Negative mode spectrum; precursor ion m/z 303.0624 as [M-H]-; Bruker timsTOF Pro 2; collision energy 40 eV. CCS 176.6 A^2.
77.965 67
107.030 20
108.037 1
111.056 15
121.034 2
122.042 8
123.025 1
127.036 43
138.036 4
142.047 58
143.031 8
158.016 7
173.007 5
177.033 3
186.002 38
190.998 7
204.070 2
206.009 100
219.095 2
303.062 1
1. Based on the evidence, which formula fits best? C12H14F2N2O3S
2. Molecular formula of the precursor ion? C12H13F2N2O3S-
3. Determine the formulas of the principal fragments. 206.009 C7H6F2NO2S-; 127.036 C7H5F2-; 77.965 NO2S-
4. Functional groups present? lactam, sulfonamide, benzene ring, aryl fluoride
5. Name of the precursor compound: 2,5-difluoro-4-methyl-N-(1-methyl-5-oxopyrrolidin-3-yl)benzene-1-sulfonamide
6. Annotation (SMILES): Cc1cc(F)c(S(=O)(=O)NC2CC(=O)N(C)C2)cc1F
